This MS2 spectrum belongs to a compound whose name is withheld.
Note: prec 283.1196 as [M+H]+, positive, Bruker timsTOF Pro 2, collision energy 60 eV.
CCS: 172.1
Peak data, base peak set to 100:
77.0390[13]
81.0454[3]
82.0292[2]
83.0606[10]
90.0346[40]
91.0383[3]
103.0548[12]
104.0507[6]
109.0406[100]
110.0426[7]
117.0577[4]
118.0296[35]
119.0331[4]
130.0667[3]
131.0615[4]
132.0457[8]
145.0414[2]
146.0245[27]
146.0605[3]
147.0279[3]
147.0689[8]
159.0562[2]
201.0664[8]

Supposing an [M+H]+ ion, M works out to 283.1196 - 1.0073 = 282.1123 Da.
Exam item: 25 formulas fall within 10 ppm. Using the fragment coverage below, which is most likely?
C12H15FN4O3 -1.8 ppm, 94%
C15H14N4O2 +2.3 ppm, 96%
C10H15ClN8 +5.3 ppm, 95%
C8H11FN10O +7.8 ppm, 95%
Coverage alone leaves C15H14N4O2 and C10H15ClN8 tied. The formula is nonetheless C15H14N4O2 (+2.3 ppm, RDBE 11).
Which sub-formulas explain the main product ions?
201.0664 C11H9N2O2+, loss of C4H6N2
131.0615 C8H7N2+, loss of C7H8N2O2
118.0296 C7H4NO+, loss of C8H11N3O
117.0577 C8H7N+, loss of C7H8N3O2
109.0406 C5H5N2O+, loss of C10H10N2O
104.0507 C7H6N+, loss of C8H9N3O2
90.0346 C6H4N+, loss of C9H11N3O2
83.0606 C4H7N2+, loss of C11H8N2O2
77.0390 C6H5+, loss of C9H10N4O2; phenyl
Substructures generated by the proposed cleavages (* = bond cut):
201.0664 *C(=O)Nc1cccc(-c2ncc(C)o2)c1
118.0296 *C(=O)Nc1cccc(*)c1
109.0406 *C(=O)c1ccnn1C
90.0346 *Nc1cccc(*)c1
Structure: Cc1cnc(-c2cccc(NC(=O)c3ccnn3C)c2)o1 (C15H14N4O2).
